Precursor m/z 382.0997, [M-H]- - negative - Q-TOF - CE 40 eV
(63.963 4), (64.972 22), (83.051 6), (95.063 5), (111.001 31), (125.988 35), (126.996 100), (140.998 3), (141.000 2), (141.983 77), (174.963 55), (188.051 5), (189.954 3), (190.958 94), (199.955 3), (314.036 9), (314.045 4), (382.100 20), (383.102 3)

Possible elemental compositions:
C17H22ClN3O3S (-0.2 ppm), C12H25ClF3N3OS2 (-2.6 ppm), C17H19ClFN3O4 (+5.6 ppm), C18H20F2NO4P (-7.4 ppm), C14H26ClN3O3S2 (-9.0 ppm); 136 CHNOPSFCl formulas within 10 ppm
What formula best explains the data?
C17H22ClN3O3S
SMILES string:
Cc1cc(CNS(=O)(=O)c2cc(Cl)ccc2OCC2CCC2)n(C)n1
